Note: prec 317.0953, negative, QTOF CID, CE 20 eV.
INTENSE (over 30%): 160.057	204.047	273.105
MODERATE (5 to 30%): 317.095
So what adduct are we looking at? [M-H]-. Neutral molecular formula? C16H15FN2O4. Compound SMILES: OC(=O)C1COCCN1C(=O)c1cc2ccc(F)cc2nc1C.
